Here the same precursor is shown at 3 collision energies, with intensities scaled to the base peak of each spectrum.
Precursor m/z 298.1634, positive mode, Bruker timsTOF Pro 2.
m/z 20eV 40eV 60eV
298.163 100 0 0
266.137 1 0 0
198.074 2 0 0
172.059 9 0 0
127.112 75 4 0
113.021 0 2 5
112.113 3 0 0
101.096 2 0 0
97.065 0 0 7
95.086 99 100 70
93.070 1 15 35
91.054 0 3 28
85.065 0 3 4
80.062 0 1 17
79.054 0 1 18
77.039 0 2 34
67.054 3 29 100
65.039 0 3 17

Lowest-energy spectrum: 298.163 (C13H23F3NO3+) on top. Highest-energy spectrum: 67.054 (C5H7+) on top.
Adduct	[M+H]+
Fragments	127.112 C8H15O+, 95.086 C7H11+, 93.070 C7H9+, 91.054 C7H7+, 80.062 C6H8+, 79.054 C6H7+, 67.054 C5H7+, 65.039 C5H5+
Formula	C13H22F3NO3
Smiles	COC1(C)CC(NC(=O)CCOCC(F)(F)F)C1(C)C
